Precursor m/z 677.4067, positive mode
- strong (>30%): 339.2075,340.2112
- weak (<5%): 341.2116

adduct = [2M+H]+
formula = C21H26N2O2
precursor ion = C42H53N4O4+
fragments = 339.2075 C21H27N2O2+
instrument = Bruker timsTOF Pro 2
collision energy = 20 eV
ccs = 270.2
